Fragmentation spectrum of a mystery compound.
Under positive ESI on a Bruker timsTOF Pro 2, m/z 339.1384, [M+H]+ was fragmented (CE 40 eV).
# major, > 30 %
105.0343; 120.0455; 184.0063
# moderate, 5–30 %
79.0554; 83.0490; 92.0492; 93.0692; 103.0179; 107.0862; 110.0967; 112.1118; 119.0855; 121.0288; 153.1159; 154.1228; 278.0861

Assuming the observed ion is [M+H]+, M is 339.1384 - 1.0073 = 338.1311 Da.
67 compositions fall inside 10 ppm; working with C16H22N2O4S (+3.2 ppm; RDBE 7).
Fragment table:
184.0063 C7H6NO3S+, loss of C9H17NO
154.1228 C9H16NO+, loss of C7H7NO3S
153.1159 C9H15NO+, loss of C7H8NO3S
120.0455 C7H6NO+, loss of C9H17NO3S
110.0967 C7H12N+, loss of C9H11NO4S
105.0343 C7H5O+, loss of C9H18N2O3S; benzoyl
103.0179 C7H3O+, loss of C9H20N2O3S
Rough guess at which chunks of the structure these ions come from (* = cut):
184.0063 *S(=O)(=O)c1cccc(C(N)=O)c1
154.1228 *N1CCC(C2CCOCC2)C1
153.1159 *N1CCC(C2CCOCC2)C1
120.0455 *c1cccc(C(N)=O)c1
Verdict: NC(=O)c1cccc(S(=O)(=O)N2CCC(C3CCOCC3)C2)c1 (formula C16H22N2O4S).
Stereochemistry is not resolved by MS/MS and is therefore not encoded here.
